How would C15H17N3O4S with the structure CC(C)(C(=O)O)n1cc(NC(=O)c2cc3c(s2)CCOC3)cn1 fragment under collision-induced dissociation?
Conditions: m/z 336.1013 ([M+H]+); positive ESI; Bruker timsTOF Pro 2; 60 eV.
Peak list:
big peaks, 30-100%:
109.0111 / 137.0059 / 167.0165
mid-size peaks, 5-30%:
111.0263
Collision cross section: 186.5
